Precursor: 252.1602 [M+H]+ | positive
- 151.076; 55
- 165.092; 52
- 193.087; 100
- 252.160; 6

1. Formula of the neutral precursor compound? C14H21NO3
2. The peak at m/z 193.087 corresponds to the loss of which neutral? C3H9N
3. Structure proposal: COc1cc(CCC(=O)NC(C)C)cc(OC)c1
4. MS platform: Bruker timsTOF Pro 2
5. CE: 20 eV
6. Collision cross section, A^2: 161.8
